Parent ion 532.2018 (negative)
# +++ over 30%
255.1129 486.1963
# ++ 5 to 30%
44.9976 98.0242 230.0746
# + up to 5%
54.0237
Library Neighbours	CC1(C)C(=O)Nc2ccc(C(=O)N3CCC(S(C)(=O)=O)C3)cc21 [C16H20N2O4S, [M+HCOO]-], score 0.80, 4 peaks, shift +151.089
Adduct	[M+HCOO]-
Candidate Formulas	C15H30FN7O10 (-0.5 ppm), C27H29N5O2S (-1.2 ppm), C20H32ClFN7O2P (+1.7 ppm), C29H30ClN3O2 (+1.9 ppm), C22H33NO11 (-3.6 ppm); 114 CHNOPSFCl formulas within 5 ppm
Formula	C27H29N5O2S
Smiles	Cc1ccc2[nH]cc(CCNC(=O)CCC(=O)N3CCSc4c3c(C)nn4-c3ccccc3)c2c1
Instrument	Orbitrap ID-X
Collision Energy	20% (normalized)
